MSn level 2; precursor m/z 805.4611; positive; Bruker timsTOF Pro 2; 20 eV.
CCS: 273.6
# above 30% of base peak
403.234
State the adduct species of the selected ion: [2M+H]+. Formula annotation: C21H30N4O4. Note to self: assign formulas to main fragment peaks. 403.234 C21H31N4O4+.
